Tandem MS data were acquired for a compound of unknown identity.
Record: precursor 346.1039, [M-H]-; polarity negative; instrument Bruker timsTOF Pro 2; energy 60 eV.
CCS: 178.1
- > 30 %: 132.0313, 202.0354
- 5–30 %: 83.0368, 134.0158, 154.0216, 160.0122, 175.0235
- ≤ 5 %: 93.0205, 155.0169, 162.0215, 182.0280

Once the [M-H]- adduct is accounted for, M = 346.1039 + 1.0073 = 347.1112 Da.
78 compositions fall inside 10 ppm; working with C15H12F3N7 (+1.6 ppm; RDBE 12).
Main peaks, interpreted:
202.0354 C6H3F3N5-, loss of C9H8N2
162.0215 C6HFN5-, loss of C9H10F2N2
154.0216 C6H2F2N3-, loss of C9H9FN4
132.0313 C5H2N5-, loss of C10H9F3N2
Fragment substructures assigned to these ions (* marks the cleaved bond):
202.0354 *Nc1cc(C(F)(F)F)nc2ncnn12
132.0313 *Nc1cc(*)nc2ncnn12
Top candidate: N-[1-(1H-1,3-benzodiazol-2-yl)ethyl]-5-(trifluoromethyl)-[1,2,4]triazolo[1,5-a]pyrimidin-7-amine, C15H12F3N7, SMILES c12ccccc1[nH]c(C(C)Nc1cc(C(F)(F)F)nc3ncnn13)n2
